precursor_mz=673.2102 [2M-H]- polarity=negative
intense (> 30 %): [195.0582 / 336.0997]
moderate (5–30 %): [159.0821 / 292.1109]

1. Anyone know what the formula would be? C17H20ClNO4
2. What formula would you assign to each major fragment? 336.0997 C17H19ClNO4-, 292.1109 C16H19ClNO2-, 195.0582 C11H12ClO-, 159.0821 C11H11O-
3. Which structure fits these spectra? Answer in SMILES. O=C(O)C1CCN(C(=O)C2(c3ccc(Cl)cc3)CCOCC2)C1
4. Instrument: Bruker timsTOF Pro 2
5. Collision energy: 60 eV
6. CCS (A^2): 248.8
